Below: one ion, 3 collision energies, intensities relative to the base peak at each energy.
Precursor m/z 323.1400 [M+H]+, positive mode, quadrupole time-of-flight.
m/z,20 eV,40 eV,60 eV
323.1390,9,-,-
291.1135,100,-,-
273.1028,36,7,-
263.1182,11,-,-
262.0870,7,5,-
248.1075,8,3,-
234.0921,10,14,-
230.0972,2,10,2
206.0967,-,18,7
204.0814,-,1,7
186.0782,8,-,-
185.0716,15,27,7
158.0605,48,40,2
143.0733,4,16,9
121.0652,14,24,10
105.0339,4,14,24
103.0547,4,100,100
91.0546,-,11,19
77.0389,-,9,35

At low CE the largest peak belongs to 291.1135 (C18H15N2O2+); by high CE, 103.0547 (C8H7+) is largest.
{"fragments": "291.1135 C18H15N2O2+, 273.1028 C18H13N2O+, 263.1182 C17H15N2O+, 185.0716 C11H9N2O+, 158.0605 C10H8NO+, 121.0652 C8H9O+, 105.0339 C7H5O+, 103.0547 C8H7+", "formula": "C19H18N2O3", "smiles": "COC(C(=O)NCc1ncc(-c2ccccc2)o1)c1ccccc1"}
